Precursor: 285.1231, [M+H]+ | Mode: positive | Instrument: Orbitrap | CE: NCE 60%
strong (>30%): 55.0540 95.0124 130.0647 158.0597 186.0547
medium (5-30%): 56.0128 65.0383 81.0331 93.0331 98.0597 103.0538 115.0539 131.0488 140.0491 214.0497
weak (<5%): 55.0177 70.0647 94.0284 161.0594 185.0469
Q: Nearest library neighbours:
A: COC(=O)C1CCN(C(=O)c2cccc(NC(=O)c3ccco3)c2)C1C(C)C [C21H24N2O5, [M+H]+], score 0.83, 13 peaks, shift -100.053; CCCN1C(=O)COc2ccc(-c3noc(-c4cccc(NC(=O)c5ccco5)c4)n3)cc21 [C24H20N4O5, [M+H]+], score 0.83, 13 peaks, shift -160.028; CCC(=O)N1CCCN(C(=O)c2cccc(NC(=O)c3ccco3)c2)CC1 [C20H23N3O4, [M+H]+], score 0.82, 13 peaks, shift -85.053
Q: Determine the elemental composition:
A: C16H16N2O3
Q: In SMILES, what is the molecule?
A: O=C(Nc1cccc(C(=O)N2CCCC2)c1)c1ccco1
